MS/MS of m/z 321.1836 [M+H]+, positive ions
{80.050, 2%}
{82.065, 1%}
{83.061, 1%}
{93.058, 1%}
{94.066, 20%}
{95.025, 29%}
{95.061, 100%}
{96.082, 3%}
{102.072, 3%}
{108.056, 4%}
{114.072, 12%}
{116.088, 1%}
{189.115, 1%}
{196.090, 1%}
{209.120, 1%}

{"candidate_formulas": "C15H21FN6O (+0.7 ppm), C17H30ClFS (+7.0 ppm), C12H25FN6OS (-9.8 ppm); 27 CHNOPSFCl formulas within 10 ppm", "formula": "C15H21FN6O", "fragments": "114.072 C6H9FN+; 108.056 C5H6N3+; 95.025 C4H3N2O+", "smiles": "CN(CC1CC(F)CN1Cc1nccn1C)C(=O)c1cc[nH]n1", "instrument": "Bruker timsTOF Pro 2", "collision_energy": "60 eV", "ccs": "169.1"}
